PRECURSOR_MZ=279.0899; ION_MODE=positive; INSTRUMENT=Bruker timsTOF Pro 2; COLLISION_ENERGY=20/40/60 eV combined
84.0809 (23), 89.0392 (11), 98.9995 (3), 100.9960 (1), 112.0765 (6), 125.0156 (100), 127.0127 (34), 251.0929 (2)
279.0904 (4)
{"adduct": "[M+H-NH3]+", "candidate_formulas": "C14H18ClN3O2 (+1.4 ppm), C10H19FN3O4P (-1.9 ppm), C12H17N5O2S (-3.8 ppm), C8H18F4N3O2P (+6.4 ppm), C7H15ClFN9O (+6.6 ppm); 31 CHNOPSFCl formulas within 10 ppm", "formula": "C14H18ClN3O2", "fragments": "125.0156 C7H6Cl+, 112.0765 C6H10NO+, 89.0392 C7H5+, 84.0809 C5H10N+", "diagnostic_ions": "125.0156 = chlorobenzyl; 84.0809 = tetrahydropyridinium (piperidine type)", "smiles": "NC(=O)N1CCCC(C(=O)NCc2ccccc2Cl)C1", "name": "N3-[(2-chlorophenyl)methyl]piperidine-1,3-dicarboxamide"}
